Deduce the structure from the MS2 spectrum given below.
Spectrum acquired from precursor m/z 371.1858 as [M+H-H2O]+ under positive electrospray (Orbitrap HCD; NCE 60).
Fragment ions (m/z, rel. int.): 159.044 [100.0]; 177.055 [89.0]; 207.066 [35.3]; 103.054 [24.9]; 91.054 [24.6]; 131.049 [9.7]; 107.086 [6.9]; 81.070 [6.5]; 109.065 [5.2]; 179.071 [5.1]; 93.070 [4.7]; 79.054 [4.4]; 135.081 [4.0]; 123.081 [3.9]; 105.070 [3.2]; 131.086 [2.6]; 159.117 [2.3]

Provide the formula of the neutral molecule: C22H28O6. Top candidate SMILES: COc1c(C)c2c(c(O)c1CC=C(C)CCC=C(C)CCC(=O)O)C(=O)OC2. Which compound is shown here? Mycophenolic acid IV.
